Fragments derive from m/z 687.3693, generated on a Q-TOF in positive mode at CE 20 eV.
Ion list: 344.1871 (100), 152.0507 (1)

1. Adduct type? [2M+H]+
2. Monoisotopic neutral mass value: 343.1808
3. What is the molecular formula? C18H22FN5O
4. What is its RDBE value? 10
5. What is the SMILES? CNc1ccc(C(=O)N2CCC(n3ncc4c3CNC4)CC2)cc1F
6. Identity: 2-fluoro-N-methyl-4-(4-{1H,4H,5H,6H-pyrrolo[3,4-c]pyrazol-1-yl}piperidine-1-carbonyl)aniline
